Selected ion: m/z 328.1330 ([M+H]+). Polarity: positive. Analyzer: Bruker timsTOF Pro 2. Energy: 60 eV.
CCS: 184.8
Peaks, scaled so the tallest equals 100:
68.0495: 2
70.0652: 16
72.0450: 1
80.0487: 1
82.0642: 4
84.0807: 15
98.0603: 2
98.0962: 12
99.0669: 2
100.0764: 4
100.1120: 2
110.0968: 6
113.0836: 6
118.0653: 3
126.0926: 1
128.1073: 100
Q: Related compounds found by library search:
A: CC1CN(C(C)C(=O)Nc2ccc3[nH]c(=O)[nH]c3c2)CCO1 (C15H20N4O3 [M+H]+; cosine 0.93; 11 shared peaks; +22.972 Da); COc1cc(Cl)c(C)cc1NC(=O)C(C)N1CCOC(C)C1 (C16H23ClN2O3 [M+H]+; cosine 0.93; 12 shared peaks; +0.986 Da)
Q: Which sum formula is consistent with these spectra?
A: C14H21N3O4S
Q: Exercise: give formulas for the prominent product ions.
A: 128.1073 C7H14NO+; 110.0968 C7H12N+; 98.0962 C6H12N+; 84.0807 C5H10N+; 70.0652 C4H8N+
Q: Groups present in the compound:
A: amide, tertiary amine, sulfonamide, benzene ring, morpholine
Q: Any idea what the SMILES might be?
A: CC1CN(C(C)C(=O)Nc2ccc(S(N)(=O)=O)cc2)CCO1
